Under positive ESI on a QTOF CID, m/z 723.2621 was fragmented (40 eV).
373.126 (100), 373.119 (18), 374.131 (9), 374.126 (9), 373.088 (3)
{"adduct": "[2M+Na]+", "formula": "C17H17F3N4O", "precursor_ion": "C34H34F6N8NaO2+"}
